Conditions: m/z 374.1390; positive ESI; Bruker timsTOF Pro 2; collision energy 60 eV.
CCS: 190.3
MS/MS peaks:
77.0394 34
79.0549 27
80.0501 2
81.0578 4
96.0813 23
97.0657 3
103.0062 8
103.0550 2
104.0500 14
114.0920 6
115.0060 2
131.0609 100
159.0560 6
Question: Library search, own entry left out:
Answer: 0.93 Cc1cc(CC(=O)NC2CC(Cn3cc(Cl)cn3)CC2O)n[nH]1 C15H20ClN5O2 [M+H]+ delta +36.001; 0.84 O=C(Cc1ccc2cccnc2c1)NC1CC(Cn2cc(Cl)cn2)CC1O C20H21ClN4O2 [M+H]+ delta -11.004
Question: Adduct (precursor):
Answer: [M+H]+
Question: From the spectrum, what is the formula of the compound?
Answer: C18H20ClN5O2
Question: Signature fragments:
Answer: 77.0394 = phenyl
Question: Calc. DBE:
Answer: 11
Question: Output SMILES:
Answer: O=C(Cc1n[nH]c2ccccc12)NC1CC(Cn2cc(Cl)cn2)CC1O
Question: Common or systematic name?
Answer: rac-N-[(1R,2R)-4-[(4-chloro-1H-pyrazol-1-yl)methyl]-2-hydroxycyclopentyl]-2-(1H-indazol-3-yl)acetamide
